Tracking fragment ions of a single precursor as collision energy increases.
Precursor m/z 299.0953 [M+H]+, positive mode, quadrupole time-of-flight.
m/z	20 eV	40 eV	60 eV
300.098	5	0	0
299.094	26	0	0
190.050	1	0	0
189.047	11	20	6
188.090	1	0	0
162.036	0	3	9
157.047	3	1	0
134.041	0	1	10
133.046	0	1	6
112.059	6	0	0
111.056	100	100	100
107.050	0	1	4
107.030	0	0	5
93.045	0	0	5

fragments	189.047 C10H6FN2O+
formula	C15H11FN4O2
smiles	O=C(Nc1ccncc1O)c1c[nH]nc1-c1ccccc1F
